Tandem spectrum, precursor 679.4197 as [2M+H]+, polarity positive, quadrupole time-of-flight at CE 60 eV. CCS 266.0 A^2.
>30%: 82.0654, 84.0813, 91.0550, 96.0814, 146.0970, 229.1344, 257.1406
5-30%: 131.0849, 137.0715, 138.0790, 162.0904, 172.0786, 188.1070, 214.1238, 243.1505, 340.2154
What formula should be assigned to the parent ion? C38H51N10O2+
m/z 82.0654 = C5H8N+
Top-ranked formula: C19H25N5O
Degrees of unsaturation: 10
What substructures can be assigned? amide, secondary amine, benzene ring, piperidine
Annotation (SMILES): Cc1c(C(=O)N(Cc2ccccc2)C2CC2)nnn1C1CCNCC1
